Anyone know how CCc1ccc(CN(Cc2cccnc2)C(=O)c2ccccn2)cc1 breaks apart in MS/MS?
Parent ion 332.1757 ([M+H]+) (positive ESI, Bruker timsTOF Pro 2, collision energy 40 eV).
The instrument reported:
119.0868	100
91.0552	30
117.0712	11
104.0626	6
92.0503	4
103.0556	3
79.0547	2
77.0392	2
Ion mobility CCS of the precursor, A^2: 181.4
